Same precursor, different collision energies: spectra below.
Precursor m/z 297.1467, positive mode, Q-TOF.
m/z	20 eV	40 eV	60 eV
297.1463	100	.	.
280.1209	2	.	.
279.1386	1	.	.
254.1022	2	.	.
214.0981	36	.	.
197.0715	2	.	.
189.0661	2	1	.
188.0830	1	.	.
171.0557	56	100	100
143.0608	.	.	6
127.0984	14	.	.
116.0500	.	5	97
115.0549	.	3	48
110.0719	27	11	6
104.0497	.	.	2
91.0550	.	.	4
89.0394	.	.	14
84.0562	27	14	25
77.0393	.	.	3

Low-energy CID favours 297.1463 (C15H17N6O+), whereas high-energy CID favours 171.0557 (C10H7N2O+).
adduct: [M+H]+
fragments: 214.0981 C12H12N3O+, 171.0557 C10H7N2O+, 127.0984 C5H11N4+, 110.0719 C5H8N3+, 84.0562 C3H6N3+
formula: C15H16N6O
smiles: CC(NC(=O)c1cc(-c2ccccc2)[nH]n1)c1nncn1C
name: N-[1-(4-methyl-4H-1,2,4-triazol-3-yl)ethyl]-5-phenyl-1H-pyrazole-3-carboxamide
